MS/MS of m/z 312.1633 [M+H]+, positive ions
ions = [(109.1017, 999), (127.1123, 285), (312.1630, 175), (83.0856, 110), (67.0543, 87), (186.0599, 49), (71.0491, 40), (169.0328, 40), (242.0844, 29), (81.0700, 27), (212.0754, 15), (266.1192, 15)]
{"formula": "C16H25NO3S", "fragments": "186.0599 C8H12NO2S+; 169.0328 C8H9O2S+; 127.1123 C8H15O+; 109.1017 C8H13+; 83.0856 C6H11+; 71.0491 C4H7O+; 67.0543 C5H7+", "rdbe": "5", "smiles": "Cc1ccc(C)c(S(=O)(=O)NC2CCOC(C(C)C)C2)c1", "name": "2,5-dimethyl-N-[2-(propan-2-yl)oxan-4-yl]benzene-1-sulfonamide", "instrument": "Bruker timsTOF Pro 2", "collision_energy": "20 eV", "ccs": "164.0"}
